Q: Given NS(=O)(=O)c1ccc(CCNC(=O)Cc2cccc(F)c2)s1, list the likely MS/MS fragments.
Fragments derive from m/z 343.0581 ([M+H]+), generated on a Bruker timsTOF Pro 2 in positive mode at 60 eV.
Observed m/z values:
Peak;m/z;Intensität
1;93.0582;100
2;109.0458;92
3;99.0272;42
4;97.0114;41
5;109.0115;25
6;126.0382;21
7;110.0185;15
8;65.0392;12
9;125.0063;9
10;66.0469;9
11;83.0299;8
12;92.0502;5
13;82.0656;4
